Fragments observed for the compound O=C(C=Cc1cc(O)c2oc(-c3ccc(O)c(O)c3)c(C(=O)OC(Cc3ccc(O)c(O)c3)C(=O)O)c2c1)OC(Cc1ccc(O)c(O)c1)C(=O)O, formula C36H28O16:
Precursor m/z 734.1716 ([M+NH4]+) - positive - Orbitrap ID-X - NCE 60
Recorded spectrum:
{"mz_values": [339.050, 321.039, 303.029, 293.045, 275.034, 265.049, 247.039, 237.055, 209.060, 139.039, 135.044, 111.044],
 "intensity_values": [8, 100, 4, 25, 17, 25, 5, 13, 7, 8, 3, 7]}
